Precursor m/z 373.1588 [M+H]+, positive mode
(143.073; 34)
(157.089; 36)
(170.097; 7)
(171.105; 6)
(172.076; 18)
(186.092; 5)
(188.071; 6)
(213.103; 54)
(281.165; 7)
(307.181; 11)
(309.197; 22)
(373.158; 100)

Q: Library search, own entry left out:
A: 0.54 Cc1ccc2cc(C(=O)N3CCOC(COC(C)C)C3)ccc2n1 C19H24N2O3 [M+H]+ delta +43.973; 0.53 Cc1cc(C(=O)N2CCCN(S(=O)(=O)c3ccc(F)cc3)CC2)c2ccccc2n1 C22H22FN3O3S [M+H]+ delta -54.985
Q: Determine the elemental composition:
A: C20H24N2O3S
Q: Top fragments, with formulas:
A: 309.197 C20H25N2O+; 213.103 C13H13N2O+; 143.073 C10H9N+
Q: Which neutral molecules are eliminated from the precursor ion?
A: O2S (sulfur dioxide) to 309.197
Q: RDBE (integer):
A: 10
Q: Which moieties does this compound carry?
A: amide, sulfone, benzene ring, pyridine
Q: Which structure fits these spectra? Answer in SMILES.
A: Cc1ccc2cc(C(=O)N3CCS(=O)(=O)C4(CCCCC4)C3)ccc2n1
Q: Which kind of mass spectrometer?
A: Bruker timsTOF Pro 2
Q: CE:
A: 40 eV
Q: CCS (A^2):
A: 194.8
